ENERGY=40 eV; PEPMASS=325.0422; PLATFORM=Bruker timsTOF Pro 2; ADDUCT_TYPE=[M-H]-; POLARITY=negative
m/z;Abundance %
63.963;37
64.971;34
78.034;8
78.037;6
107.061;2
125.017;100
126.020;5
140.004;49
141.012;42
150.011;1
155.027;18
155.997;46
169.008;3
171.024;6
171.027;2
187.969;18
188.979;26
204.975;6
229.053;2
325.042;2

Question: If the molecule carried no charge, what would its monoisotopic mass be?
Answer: 326.0492
Question: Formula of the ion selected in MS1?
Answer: C14H14ClN2O3S-
Question: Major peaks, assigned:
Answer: 188.979 C7H6ClO2S-; 187.969 C7H5ClO2S-; 155.027 C8H8ClO-; 141.012 C7H6ClO-; 140.004 C7H5ClO-; 125.017 C7H6Cl-; 64.971 HO2S-; 63.963 O2S-
Question: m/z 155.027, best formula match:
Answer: C8H8ClO-
Question: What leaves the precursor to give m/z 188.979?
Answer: C7H8N2O
Question: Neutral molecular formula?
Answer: C14H15ClN2O3S
Question: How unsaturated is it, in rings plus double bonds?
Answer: 8
Question: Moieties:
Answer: methoxy; sulfonamide; benzene ring; pyridine; aryl chloride
Question: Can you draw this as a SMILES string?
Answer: COc1cc(C)c(Cl)cc1S(=O)(=O)NCc1ccncc1
